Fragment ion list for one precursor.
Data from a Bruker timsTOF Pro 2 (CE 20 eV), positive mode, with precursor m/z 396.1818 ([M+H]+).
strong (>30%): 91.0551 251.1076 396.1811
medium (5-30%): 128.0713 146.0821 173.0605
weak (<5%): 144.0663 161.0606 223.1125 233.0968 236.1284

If [M+H]+ is correct, the neutral compound is 396.1818 - 1.0073 = 395.1745 Da.
89 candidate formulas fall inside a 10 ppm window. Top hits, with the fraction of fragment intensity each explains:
C16H25N7O3S +1.4 ppm, 100%
C14H27FN5O5P +2.9 ppm, 100%
C23H25NO5 +3.2 ppm, 100%
C13H23F2N7O5 +4.2 ppm, 95%
Coverage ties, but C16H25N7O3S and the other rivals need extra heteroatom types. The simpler C23H25NO5 is right (+3.2 ppm; RDBE 12).
Peak-by-peak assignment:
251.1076 C17H15O2+, loss of C6H11NO3
233.0968 C17H13O+, loss of C6H13NO4
173.0605 C11H9O2+, loss of C12H17NO3
146.0821 C6H12NO3+, loss of C17H14O2
128.0713 C6H10NO2+, loss of C17H16O3
91.0551 C7H7+, loss of C16H19NO5; benzyl/tropylium
Putative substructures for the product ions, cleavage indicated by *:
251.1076 *C(=O)C1CC1c1ccc(OCc2ccccc2)cc1
173.0605 *COc1ccc(C2CC2C(*)=O)cc1
146.0821 *N1CCOC(CC(=O)O)C1
91.0551 *Cc1ccccc1
Spectrum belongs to 2-(4-{2-[4-(benzyloxy)phenyl]cyclopropanecarbonyl}morpholin-2-yl)acetic acid (C23H25NO5); structure given as O=C(O)CC1CN(C(=O)C2CC2c2ccc(OCc3ccccc3)cc2)CCO1.
